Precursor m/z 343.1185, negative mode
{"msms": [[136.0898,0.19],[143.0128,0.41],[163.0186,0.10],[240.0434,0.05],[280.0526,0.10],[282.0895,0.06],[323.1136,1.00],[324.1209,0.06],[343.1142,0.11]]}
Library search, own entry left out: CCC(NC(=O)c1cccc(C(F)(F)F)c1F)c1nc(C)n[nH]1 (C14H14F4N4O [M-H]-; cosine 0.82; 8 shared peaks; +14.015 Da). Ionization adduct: [M-H]-. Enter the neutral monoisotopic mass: 344.1260. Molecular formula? C15H16F4N4O. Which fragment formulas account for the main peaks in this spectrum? 324.1209 C15H15F3N4O-, 323.1136 C15H14F3N4O-. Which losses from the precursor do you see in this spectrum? FH (hydrogen fluoride) to 323.1136. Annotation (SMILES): Cc1nnc(C(NC(=O)c2cccc(C(F)(F)F)c2F)C(C)C)[nH]1. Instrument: Bruker timsTOF Pro 2. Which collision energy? stepped 20/40/60 eV. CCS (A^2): 185.2.
